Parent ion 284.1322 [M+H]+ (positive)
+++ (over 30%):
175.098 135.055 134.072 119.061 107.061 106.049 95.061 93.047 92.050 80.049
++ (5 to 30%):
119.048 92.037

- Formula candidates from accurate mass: C12H15F2N5O (+1.6 ppm), C12H23F2NS2 (+3.3 ppm), C13H24Cl2FN (-7.3 ppm); 18 CHNOPSFCl formulas within 10 ppm
- Which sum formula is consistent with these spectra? C12H15F2N5O
- Groups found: amide; imidazole; pyrazole
- Suggested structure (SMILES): Cc1nn(C)c(-n2ccnc2C)c1C(=O)NCC(F)F
- Instrument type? Bruker timsTOF Pro 2
- Collision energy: 60 eV
- Collision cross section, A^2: 162.2
